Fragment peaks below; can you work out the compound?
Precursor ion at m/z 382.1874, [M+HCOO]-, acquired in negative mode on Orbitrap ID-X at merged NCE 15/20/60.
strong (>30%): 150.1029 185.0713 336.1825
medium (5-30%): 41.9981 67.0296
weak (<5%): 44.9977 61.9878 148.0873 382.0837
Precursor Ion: C20H24N5O3-
Fragments: 336.1825 C19H22N5O-, 185.0713 C11H9N2O-, 150.1029 C8H12N3-, 67.0296 C3H3N2-, 41.9981 CNO-
Formula: C19H23N5O
Rdbe: 11
Smiles: c1cnc(C2CCCCN2C(=O)NCCc2c[nH]c3ccccc23)[nH]1
